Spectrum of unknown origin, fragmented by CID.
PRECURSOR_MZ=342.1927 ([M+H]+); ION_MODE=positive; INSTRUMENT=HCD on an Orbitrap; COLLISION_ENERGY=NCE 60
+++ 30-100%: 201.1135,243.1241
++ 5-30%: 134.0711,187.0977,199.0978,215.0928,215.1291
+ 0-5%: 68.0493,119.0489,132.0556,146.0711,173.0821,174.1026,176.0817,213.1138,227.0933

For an [M+H]+ ion, the uncharged species has mass 342.1927 - 1.0073 = 341.1854 Da.
5 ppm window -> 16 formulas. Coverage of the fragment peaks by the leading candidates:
C9H25FN9O2P +0.4 ppm, 88%
C18H23N5O2 +0.7 ppm, 100%
C10H27N7O4S +2.6 ppm, 83%
C13H24ClN9 +3.2 ppm, 60%
Chosen: C18H23N5O2. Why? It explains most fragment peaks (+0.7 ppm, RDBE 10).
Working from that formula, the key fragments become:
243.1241 C13H15N4O+, loss of C5H9NO
215.1291 C12H15N4+, loss of C6H9NO2
215.0928 C11H11N4O+, loss of C7H13NO
201.1135 C11H13N4+, loss of C7H11NO2
199.0978 C11H11N4+, loss of C7H13NO2
187.0977 C10H11N4+, loss of C8H13NO2
146.0711 C8H8N3+, loss of C10H16N2O2
Likely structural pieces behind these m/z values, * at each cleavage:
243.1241 *C1CN(c2nccn3nc(C4CC4)cc23)CCO1
215.1291 *CCN(C*)c1nccn2nc(C3CC3)cc12
215.0928 *OCCN(*)c1nccn2nc(C3CC3)cc12
Everything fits c12cc(C3CC3)nn1ccnc2N1CCOC(C(=O)N2CCCC2)C1, a C18H23N5O2 molecule.
Spatial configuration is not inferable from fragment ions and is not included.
